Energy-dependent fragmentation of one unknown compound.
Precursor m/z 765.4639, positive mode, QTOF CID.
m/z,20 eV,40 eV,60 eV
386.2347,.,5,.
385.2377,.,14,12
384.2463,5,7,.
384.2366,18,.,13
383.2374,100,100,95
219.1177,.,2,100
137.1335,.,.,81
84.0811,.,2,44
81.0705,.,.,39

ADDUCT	[2M+H]+
FRAGMENTS	137.1335 C10H17+; 84.0811 C5H10N+; 81.0705 C6H9+
FORMULA	C20H34N2O3S
SMILES	O=C(C1CCC2CCCCC2C1)N1CCC(N2CCS(=O)(=O)CC2)CC1
